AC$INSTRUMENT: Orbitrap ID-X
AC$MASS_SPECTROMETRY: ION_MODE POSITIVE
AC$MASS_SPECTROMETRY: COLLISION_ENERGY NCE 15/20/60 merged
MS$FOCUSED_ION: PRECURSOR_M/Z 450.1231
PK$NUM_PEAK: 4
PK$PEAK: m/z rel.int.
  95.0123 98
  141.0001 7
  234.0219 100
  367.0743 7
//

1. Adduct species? [M+H]+
2. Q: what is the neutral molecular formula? C22H19N5O4S
3. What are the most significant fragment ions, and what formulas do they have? 367.0743 C19H15N2O4S+, 234.0219 C11H8NO3S+, 95.0123 C5H3O2+
4. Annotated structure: Cc1cc(NC(=O)c2ccco2)sc1C(=O)NC(C(=O)Nc1cn[nH]c1)c1ccccc1
